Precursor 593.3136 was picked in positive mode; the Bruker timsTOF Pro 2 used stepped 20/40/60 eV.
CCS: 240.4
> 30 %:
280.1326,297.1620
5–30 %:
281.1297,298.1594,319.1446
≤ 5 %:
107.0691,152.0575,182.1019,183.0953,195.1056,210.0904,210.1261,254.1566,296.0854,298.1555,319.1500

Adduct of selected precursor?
[2M+H]+
Which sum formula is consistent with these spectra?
C18H20N2O2
Parent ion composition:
C36H41N4O4+
Which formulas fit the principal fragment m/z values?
281.1297 C17H17N2O2+; 280.1326 C18H18NO2+
What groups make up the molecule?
amide, benzene ring
Which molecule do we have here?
2-methyl-5-(4-phenylbutanamido)benzamide
Q: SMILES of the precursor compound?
Cc1ccc(NC(=O)CCCc2ccccc2)cc1C(N)=O
